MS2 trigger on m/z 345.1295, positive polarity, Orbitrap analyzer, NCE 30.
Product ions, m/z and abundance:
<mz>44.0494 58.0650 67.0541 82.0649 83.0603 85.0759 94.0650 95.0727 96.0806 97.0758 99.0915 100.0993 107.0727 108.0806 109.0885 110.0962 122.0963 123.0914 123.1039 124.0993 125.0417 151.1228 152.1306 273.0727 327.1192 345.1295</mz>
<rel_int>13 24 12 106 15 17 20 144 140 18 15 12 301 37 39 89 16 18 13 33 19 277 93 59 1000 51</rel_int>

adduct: [M+H]+
formula: C15H24N2O3S2
smiles: CCc1ccc(S(=O)(=O)N2CCN(CC(O)C3CC3)CC2)s1
